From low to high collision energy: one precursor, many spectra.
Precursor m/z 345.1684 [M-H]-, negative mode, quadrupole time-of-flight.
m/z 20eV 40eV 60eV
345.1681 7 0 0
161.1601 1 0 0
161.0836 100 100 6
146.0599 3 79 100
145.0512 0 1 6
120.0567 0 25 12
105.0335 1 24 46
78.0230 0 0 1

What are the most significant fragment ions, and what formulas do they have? 161.0836 C8H9N4-, 120.0567 C6H6N3-. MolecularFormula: C16H22N6O3. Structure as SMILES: COC(=O)N1CCCC(NC(=O)Nc2cnc3c(c2)c(C)nn3C)C1.
